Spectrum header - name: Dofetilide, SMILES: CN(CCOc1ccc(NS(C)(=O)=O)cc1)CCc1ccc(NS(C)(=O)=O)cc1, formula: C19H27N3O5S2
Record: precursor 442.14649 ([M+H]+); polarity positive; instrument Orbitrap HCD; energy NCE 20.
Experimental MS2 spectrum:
major (over 30%): [198.05833; 255.11605; 442.14695]
moderate (5 to 30%): [119.07296; 179.11796; 245.09550]
minor (up to 5%): [257.09521]
